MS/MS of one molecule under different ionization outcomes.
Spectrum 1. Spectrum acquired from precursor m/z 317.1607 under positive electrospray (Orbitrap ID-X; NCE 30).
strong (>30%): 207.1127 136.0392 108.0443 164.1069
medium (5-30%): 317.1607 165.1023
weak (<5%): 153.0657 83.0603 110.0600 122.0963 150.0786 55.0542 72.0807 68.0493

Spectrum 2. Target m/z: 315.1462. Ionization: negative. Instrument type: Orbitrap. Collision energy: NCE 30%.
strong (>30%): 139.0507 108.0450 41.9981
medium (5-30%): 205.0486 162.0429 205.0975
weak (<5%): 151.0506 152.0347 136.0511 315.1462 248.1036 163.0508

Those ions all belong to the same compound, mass 316.1534 from 317.1607 as [M+H]+; 316.1535 from 315.1462 as [M-H]-.
Proposed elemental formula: C16H20N4O3. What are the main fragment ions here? from the [M+H]+ precursor, 207.1127 C11H15N2O2+, 165.1023 C9H13N2O+, 153.0657 C7H9N2O2+, 136.0392 C7H6NO2+, 108.0443 C6H6NO+. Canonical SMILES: C1CC1c1noc(C(NC(=O)c2cccc(=O)n2C)C(C)C)n1.
